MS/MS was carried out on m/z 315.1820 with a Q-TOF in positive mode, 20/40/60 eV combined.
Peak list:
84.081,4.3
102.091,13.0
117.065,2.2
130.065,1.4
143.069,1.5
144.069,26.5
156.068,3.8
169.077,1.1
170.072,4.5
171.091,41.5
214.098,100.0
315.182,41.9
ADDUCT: [M+H]+
FORMULA: C17H22N4O2
SMILES: c1ccc(-n2ccnc2)cc1C(C)NC(=O)N1CCCC1CO
